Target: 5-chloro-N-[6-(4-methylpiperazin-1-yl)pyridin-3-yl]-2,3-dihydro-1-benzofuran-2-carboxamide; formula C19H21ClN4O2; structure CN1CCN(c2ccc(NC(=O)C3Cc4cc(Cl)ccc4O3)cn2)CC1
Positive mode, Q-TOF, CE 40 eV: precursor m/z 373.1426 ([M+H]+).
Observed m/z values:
84.0813 4 C5H10N+
135.0797 5
136.0874 12 C7H10N3+
162.0668 55 C8H8N3O+
188.0820 5 C10H10N3O+
288.0906 84 C15H15ClN3O+
314.1057 7 C17H17ClN3O+
316.0854 100 C16H15ClN3O2+
342.1004 8 C18H17ClN3O2+
344.1030 5 C17H17ClN4O2+
373.1410 2 C19H22ClN4O2+
CCS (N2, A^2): 199.6
